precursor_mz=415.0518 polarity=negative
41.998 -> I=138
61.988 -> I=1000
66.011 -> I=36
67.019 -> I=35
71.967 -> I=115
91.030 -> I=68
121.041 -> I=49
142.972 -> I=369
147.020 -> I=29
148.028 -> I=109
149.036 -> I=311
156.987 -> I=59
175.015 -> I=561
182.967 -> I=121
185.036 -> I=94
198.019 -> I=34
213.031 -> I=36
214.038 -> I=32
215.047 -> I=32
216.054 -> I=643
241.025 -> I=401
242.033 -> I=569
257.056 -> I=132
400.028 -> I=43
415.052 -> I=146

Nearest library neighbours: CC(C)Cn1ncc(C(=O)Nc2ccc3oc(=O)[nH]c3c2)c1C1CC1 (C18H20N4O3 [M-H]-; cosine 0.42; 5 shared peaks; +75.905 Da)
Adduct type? [M-H]-
What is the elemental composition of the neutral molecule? C20H17ClN2O4S
Best-matching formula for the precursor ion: C20H16ClN2O4S-
Which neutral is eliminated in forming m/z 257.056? C7H7ClS
Which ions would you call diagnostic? 41.998 = cyanate
Tentative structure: COc1ccc(NC(=O)c2ccco2)cc1NC(=O)CSc1ccc(Cl)cc1
Which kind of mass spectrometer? Orbitrap ID-X, MSn scans merged into one pseudo-MS2
Energy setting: NCE 20/30/40/60 merged
